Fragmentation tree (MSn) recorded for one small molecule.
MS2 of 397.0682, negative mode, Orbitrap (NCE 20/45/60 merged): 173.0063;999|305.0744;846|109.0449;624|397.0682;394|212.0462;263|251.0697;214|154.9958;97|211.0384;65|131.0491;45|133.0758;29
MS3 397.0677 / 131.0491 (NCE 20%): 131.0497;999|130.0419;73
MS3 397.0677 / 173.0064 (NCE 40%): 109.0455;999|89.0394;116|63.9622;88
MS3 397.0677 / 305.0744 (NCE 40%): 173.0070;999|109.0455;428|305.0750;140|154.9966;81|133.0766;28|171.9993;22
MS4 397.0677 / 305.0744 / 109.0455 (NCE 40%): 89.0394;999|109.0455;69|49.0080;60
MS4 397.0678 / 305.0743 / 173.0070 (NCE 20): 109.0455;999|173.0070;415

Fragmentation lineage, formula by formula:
C17H18FN2O4S2-, minus C2H4O2S gives C15H14FN2O2S-, minus C8H8N2O2S gives C7H6F-
How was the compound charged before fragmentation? [M-H]-
Assigned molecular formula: C17H19FN2O4S2
Annotation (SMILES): c1cc(S(=O)(=O)Nc2cc(N3CCCS3(=O)=O)ccc2C)c(C)cc1F
